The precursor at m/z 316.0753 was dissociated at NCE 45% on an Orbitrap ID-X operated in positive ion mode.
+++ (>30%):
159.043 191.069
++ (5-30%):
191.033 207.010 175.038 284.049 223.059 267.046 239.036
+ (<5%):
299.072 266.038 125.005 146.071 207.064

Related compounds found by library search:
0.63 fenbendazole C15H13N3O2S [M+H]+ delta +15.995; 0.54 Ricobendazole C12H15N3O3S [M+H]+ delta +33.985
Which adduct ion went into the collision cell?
[M+H]+
Formula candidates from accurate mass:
C7H15ClFN7O2S (-0.1 ppm), C15H13N3O3S (+0.8 ppm), C10H16F2NO6P (-1.0 ppm); 33 CHNOPSFCl formulas within 5 ppm
Which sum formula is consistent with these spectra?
C15H13N3O3S
Assigned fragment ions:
284.049 C14H10N3O2S+; 207.010 C8H5N3O2S+; 191.069 C9H9N3O2+; 175.038 C8H5N3O2+; 159.043 C8H5N3O+
What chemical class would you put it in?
Organoheterocyclic compounds > Benzimidazoles
Groups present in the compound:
methoxy, carbamate, benzene ring, imidazole
Annotated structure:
COC(=O)Nc1nc2ccc([S+]([O-])c3ccccc3)cc2[nH]1
